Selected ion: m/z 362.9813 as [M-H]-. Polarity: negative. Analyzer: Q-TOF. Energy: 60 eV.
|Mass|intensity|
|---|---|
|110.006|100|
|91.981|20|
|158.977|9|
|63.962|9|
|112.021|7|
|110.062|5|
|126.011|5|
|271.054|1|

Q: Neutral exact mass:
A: 363.9874
Q: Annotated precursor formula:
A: C13H13Cl2N2O2S2-
Q: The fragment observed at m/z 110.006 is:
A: C5H4NS-
Q: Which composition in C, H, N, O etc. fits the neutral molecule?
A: C13H14Cl2N2O2S2
Q: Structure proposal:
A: Cc1cnc(CCNS(=O)(=O)Cc2ccc(Cl)cc2Cl)s1
Q: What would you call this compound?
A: 1-(2,4-dichlorophenyl)-N-[2-(5-methyl-1,3-thiazol-2-yl)ethyl]methanesulfonamide
